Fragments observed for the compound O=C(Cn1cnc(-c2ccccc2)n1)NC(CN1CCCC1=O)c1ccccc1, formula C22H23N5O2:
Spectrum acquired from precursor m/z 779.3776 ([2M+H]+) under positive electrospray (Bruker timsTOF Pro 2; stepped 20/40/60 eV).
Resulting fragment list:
(170.098) 3, (188.107) 29, (305.139) 2, (390.192) 100
CCS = 273.8
